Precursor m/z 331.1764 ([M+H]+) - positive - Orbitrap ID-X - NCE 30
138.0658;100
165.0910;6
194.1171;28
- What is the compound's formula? C17H22N4O3
- Write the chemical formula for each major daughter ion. 194.1171 C11H16NO2+, 165.0910 C10H13O2+, 138.0658 C6H8N3O+
- Structure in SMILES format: Cc1cc(NC(=O)N2CCc3cc(OC)c(OC)cc3C2)n(C)n1
